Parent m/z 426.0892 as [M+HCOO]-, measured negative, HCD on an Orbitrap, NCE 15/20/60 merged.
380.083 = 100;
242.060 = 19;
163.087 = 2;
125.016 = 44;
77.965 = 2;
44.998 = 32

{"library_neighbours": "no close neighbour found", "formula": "C17H20ClN3O3S", "precursor_ion": "C18H21ClN3O5S-", "fragments": "380.083 C17H19ClN3O3S-; 242.060 C9H12N3O3S-; 125.016 C7H6Cl-", "neutral_losses": "CH2O2 (formic acid from the adduct) to 380.083", "groups": "lactam, sulfonamide, benzene ring, aryl chloride", "smiles": "CN1CCCn2cc(S(=O)(=O)NCCc3ccc(Cl)cc3)cc2C1=O", "name": "N-[2-(4-CHLOROPHENYL)ETHYL]-2-METHYL-1-OXO-1H,2H,3H,4H,5H-PYRROLO[1,2-A][1,4]DIAZEPINE-8-SULFONAMIDE"}
